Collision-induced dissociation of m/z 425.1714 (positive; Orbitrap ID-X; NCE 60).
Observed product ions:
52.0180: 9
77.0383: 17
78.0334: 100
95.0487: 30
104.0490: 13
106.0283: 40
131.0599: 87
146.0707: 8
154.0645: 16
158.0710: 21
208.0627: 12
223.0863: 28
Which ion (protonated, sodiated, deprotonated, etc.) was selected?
[M+H]+
Which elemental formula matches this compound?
C24H20N6O2
Can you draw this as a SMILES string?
Cc1ccc(-c2cc(C(=O)NCc3nncn3-c3ccccc3)c3c(C)noc3n2)cc1
